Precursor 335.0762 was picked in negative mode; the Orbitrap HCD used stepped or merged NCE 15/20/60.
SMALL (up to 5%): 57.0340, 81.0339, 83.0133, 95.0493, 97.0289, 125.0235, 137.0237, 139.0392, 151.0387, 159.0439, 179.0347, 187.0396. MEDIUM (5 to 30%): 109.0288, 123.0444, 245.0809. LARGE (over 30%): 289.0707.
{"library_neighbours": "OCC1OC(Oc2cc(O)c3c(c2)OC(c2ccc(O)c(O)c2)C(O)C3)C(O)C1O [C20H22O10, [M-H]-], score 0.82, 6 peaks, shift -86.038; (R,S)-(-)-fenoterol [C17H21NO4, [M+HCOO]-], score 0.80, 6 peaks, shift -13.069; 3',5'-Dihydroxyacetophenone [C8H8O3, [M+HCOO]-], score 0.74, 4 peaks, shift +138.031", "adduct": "[M+HCOO]-", "candidate_formulas": "C8H17ClF2N4OS (+0.1 ppm), C8H11FN6O5 (+1.7 ppm), C8H19FN2O4S2 (+3.3 ppm), C15H14O6 (-3.6 ppm); 23 CHNOPSFCl formulas within 5 ppm", "formula": "C15H14O6", "class": "Phenylpropanoids and polyketides > Flavonoids > Flavans", "np_class": "Shikimates and Phenylpropanoids; Flavonoids", "groups": "phenol; alcohol; benzene ring", "smiles": "C1(c2ccc(O)c(O)c2)Oc2cc(O)cc(O)c2CC1O", "name": "(+)-catechin", "reported_from": "Camellia sinensis, Vitis vinifera, among others"}
